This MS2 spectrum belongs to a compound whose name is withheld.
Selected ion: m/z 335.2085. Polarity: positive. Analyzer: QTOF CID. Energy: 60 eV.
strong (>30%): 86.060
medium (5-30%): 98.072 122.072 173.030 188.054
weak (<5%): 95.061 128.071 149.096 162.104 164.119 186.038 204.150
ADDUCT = [M+H]+
FORMULA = C17H26N4O3
SMILES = CC(=O)N1CCOCC1C(=O)Nc1cc(C)n(C2CCCCC2)n1
